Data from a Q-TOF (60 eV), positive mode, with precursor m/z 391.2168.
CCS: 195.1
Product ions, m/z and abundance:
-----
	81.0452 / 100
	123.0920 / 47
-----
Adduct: [M+H]+
Formula: C20H30N4O2S
Fragments: 123.0920 C7H11N2+; 81.0452 C4H5N2+
Smiles: CCCn1cc(CN2CCCN(S(=O)(=O)CCc3ccccc3)CC2)cn1
